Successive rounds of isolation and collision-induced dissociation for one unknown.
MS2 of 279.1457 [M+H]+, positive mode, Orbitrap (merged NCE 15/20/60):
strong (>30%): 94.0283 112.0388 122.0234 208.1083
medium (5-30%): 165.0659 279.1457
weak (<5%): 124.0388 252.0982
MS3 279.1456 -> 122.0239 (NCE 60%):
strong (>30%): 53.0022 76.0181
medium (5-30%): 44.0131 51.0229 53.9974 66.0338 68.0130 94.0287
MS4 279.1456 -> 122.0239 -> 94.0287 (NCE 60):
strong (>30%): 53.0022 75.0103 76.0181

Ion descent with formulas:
C13H19N4O3+ -(C7H15N3O)-> C6H4NO2+ -(CO)-> C5H4NO+
{"formula": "C13H18N4O3", "smiles": "CCNC(=O)N1CCN(C(=O)c2cncc(O)c2)CC1"}
